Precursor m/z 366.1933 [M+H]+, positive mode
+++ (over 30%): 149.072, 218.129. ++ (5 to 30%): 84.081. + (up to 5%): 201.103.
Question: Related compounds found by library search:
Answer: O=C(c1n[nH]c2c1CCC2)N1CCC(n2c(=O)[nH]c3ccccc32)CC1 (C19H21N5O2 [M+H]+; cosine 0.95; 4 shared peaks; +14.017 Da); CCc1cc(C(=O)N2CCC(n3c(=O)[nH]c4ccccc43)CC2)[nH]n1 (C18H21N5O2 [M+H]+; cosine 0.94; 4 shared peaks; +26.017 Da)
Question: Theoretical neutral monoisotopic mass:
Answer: 365.1852
Question: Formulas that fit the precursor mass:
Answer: C12H25ClFN9O (+1.5 ppm), C9H26ClF2N9O2 (-1.6 ppm), C11H25FN9O2P (+2.0 ppm), C20H23N5O2 (+2.3 ppm), C18H33Cl2NO2 (-7.7 ppm); 40 CHNOPSFCl formulas within 10 ppm
Question: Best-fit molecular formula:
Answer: C20H23N5O2
Question: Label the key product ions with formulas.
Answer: 218.129 C12H16N3O+, 201.103 C12H13N2O+, 149.072 C8H9N2O+, 84.081 C5H10N+
Question: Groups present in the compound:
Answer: amide; benzene ring; piperidine; imidazole; pyrazole
Question: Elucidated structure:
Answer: O=C(c1[nH]nc2c1CCCC2)N1CCC(n2c(=O)[nH]c3ccccc32)CC1
Question: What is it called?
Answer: 1-[1-(4,5,6,7-tetrahydro-2H-indazole-3-carbonyl)piperidin-4-yl]-2,3-dihydro-1H-1,3-benzodiazol-2-one
Question: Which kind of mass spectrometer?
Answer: Bruker timsTOF Pro 2
Question: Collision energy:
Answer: 40 eV
Question: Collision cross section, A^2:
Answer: 188.9
